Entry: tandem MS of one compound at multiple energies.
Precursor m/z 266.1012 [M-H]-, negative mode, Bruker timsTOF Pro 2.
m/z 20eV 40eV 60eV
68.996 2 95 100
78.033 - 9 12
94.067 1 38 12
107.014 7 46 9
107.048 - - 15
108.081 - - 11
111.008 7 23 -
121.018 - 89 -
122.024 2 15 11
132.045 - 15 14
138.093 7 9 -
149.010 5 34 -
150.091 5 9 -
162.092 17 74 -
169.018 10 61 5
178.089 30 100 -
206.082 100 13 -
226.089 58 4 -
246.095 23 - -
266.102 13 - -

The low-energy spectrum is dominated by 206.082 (C11H12NO3-), the high-energy spectrum by 68.996 (CF3-).
FORMULA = C11H16F3NO3
SMILES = CCCCN(CC(F)(F)F)C(=O)C1CC1C(=O)O
NAME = 2-[butyl(2,2,2-trifluoroethyl)carbamoyl]cyclopropane-1-carboxylic acid
